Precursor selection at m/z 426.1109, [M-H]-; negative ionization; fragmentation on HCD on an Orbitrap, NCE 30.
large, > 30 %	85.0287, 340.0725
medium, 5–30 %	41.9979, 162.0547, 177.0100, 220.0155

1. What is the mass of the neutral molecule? 427.1187
2. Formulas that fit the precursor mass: C15H26ClN3O7S (+0.4 ppm), C23H22ClNO5 (-1.1 ppm), C16H27ClF5NS2 (-2.8 ppm), C12H25Cl2F2N5O5 (-4.5 ppm); 112 CHNOPSFCl formulas within 5 ppm
3. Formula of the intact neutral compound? C23H22ClNO5
4. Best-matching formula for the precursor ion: C23H21ClNO5-
5. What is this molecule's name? 2-[4-(2-{[5-(4-chlorophenyl)-2-furoyl]amino}ethyl)phenoxy]-2-methylpropanoic acid
6. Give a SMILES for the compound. C(C)(C)(Oc1ccc(CCNC(=O)c2ccc(-c3ccc(Cl)cc3)o2)cc1)C(=O)O
